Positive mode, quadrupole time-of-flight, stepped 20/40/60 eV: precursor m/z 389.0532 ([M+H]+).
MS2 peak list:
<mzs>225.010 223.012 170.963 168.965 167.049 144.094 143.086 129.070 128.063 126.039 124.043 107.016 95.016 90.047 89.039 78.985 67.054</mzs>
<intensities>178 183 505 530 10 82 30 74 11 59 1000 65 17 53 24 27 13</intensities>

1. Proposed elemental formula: C15H21BrN2O3S
2. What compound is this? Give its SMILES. CS(=O)(=O)CCNC(=O)NC(c1ccc(Br)cc1)C1CCC1
